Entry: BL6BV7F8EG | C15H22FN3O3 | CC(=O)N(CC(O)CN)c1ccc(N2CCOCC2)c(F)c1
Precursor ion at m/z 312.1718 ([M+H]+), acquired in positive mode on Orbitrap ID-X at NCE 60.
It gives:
43.0179 (3, C2H3O+), 56.0495 (16, C3H6N+), 74.0600 (3, C3H8NO+), 116.0707 (6, C5H10NO2+), 138.0589 (7, C7H7FN2+), 138.0714 (5, C8H9FN+), 148.0558 (5, C9H7FN+), 151.0668 (5, C8H8FN2+), 163.0667 (2, C9H8FN2+), 195.0930 (10, C10H12FN2O+), 196.1009 (11, C10H13FN2O+), 209.1087 (100, C11H14FN2O+), 215.1183 (2, C13H15N2O+), 295.1459 (3, C15H20FN2O3+)
